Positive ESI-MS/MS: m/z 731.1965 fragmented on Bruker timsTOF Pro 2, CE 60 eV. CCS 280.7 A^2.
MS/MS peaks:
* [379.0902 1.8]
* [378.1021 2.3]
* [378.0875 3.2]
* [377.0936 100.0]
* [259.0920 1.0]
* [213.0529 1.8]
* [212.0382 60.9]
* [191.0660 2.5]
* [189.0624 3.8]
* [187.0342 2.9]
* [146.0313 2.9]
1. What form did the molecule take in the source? [2M+Na]+
2. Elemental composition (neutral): C19H18N2O3S
3. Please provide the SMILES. COc1ccc(OCC(=O)Nc2ncc(Cc3ccccc3)s2)cc1
